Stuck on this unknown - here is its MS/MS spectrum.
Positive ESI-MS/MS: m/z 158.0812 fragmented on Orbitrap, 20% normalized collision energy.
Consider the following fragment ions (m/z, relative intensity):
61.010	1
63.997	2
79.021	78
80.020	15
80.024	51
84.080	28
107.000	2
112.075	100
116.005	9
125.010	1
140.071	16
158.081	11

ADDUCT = [M+H]+
FORMULA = C7H11NO3
NAME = (2-oxopiperidin-1-yl)acetic acid
SMILES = O=C(O)CN1CCCCC1=O
